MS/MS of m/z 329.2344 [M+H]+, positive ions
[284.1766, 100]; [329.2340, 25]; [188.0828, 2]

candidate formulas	C16H29FN4O2 (-1.0 ppm), C19H28N4O (+2.5 ppm), C9H29FN10S (-3.1 ppm); 13 CHNOPSFCl formulas within 10 ppm
formula	C19H28N4O
groups	amide; tertiary amine; benzene ring; pyrazole
smiles	CN(C)CCN(CC1CCCCC1)C(=O)c1cccc2cn[nH]c12
instrument	Bruker timsTOF Pro 2
collision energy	20 eV
ccs	183.1
